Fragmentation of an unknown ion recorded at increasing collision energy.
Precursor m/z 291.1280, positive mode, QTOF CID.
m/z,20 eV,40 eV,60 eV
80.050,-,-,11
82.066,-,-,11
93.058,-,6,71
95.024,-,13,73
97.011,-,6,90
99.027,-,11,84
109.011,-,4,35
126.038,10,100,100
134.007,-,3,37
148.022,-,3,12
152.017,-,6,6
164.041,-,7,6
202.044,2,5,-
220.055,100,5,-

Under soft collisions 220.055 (C10H10N3OS+) leads; under hard collisions 126.038 (C6H8NS+) leads.
What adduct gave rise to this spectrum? [M+H]+
For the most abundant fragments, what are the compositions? 220.055 C10H10N3OS+, 148.022 C8H6NS+, 134.007 C7H4NS+, 126.038 C6H8NS+, 109.011 C6H5S+, 99.027 C5H7S+, 97.011 C5H5S+, 95.024 C4H3N2O+
Provide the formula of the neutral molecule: C14H18N4OS
Identify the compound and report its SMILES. O=C(NCC(c1cccs1)N1CCCC1)c1ncc[nH]1
